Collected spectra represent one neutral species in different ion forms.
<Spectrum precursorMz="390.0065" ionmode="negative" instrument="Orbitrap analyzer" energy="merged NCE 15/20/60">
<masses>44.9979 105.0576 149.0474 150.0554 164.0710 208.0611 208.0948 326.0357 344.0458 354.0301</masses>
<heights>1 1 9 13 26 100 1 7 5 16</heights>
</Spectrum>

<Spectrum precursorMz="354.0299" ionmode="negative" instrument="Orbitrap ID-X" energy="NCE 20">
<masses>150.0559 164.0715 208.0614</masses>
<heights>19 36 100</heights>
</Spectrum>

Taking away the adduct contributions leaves 355.0371 from 390.0065 as [M+Cl]-; 355.0372 from 354.0299 as [M-H]-.
1. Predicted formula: C16H15Cl2NO4
2. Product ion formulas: from the [M-H]- precursor, 208.0614 C10H10NO4-; 164.0715 C9H10NO2-; 150.0559 C8H8NO2-
3. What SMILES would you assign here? COC(=O)C1=C(C)NC(C)=C(C(=O)O)C1c1cccc(Cl)c1Cl
